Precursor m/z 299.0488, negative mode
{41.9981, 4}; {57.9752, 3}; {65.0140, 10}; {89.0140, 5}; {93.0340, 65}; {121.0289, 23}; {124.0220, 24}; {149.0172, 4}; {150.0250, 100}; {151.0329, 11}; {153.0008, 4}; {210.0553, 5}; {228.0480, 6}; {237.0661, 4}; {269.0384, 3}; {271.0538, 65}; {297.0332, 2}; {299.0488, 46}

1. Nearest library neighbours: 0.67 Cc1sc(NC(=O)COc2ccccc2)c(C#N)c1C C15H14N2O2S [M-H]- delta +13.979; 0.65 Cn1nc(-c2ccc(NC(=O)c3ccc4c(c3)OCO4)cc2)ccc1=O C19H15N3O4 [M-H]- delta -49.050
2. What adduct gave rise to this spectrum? [M-H]-
3. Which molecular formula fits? C15H12N2O3S
4. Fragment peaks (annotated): 271.0538 C14H11N2O2S-, 150.0250 C7H6N2S-, 124.0220 C6H6NS-, 121.0289 C7H5O2-, 93.0340 C6H5O-
5. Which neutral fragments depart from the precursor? CO (carbon monoxide) to 271.0538
6. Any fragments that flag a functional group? 41.9981 = cyanate
7. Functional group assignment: amide, nitrile, benzene ring, thiophene
8. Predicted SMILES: Cc1sc(NC(=O)c2ccc3c(c2)OCO3)c(C#N)c1C
9. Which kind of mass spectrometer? Orbitrap ID-X
10. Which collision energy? NCE 45%
